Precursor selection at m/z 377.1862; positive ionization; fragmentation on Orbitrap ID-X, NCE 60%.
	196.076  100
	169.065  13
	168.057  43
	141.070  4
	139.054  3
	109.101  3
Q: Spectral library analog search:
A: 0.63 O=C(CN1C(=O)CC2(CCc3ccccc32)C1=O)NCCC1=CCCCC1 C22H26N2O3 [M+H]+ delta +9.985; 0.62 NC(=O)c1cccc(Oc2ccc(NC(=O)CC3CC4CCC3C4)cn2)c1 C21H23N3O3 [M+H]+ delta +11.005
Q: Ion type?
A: [M+H]+
Q: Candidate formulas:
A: C23H24N2O3 (+0.6 ppm), C16H30ClN4O2P (-1.5 ppm), C15H28N4O5S (+2.3 ppm); 38 CHNOPSFCl formulas within 5 ppm
Q: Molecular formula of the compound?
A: C23H24N2O3
Q: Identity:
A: 3-[(dibenzo[b,d]furan-3-ylamino)methyl]-1,8,8-trimethyl-3-azabicyclo[3.2.1]octane-2,4-dione
Q: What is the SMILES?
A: O=C1N(CNc2ccc3c(c2)oc2ccccc23)C(=O)C2CCC1(C)C2(C)C
